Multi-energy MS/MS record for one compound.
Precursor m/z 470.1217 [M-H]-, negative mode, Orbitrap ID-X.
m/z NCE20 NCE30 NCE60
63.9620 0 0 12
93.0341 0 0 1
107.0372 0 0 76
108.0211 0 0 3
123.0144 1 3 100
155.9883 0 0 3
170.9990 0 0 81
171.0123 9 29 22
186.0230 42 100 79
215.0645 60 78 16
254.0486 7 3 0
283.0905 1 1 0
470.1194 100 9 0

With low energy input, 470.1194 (C23H24N3O4S2-) is the prominent product ion; with high energy input, 123.0144 (C6H5NS-) is.
FRAGMENTS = 215.0645 C12H11N2S-, 186.0230 C7H8NO3S-, 171.0123 C7H7O3S-, 170.9990 C6H5NO3S-, 123.0144 C6H5NS-, 63.9620 O2S-
FORMULA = C23H25N3O4S2
SMILES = COc1ccc(S(=O)(=O)NCCCC(=O)Nc2ccc(Sc3ccc(N)cc3)cc2)cc1
NAME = BI-6C9
